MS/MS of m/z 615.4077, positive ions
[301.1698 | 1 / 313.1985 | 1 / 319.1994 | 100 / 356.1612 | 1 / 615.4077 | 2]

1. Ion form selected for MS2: [2M+Na]+
2. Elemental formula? C16H28N2O3
3. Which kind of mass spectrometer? Bruker timsTOF Pro 2
4. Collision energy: 20/40/60 eV combined
5. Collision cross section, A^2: 237.1
